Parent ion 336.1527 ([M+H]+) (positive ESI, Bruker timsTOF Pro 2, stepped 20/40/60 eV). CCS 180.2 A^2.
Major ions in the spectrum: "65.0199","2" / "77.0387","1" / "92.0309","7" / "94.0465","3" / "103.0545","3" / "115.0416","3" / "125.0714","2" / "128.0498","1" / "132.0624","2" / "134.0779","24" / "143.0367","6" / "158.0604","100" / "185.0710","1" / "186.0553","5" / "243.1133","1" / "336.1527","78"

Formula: C17H19F2N3O2
Smiles: COc1ccc2nc(C(=O)NC3CCN(CC(F)F)C3)ccc2c1
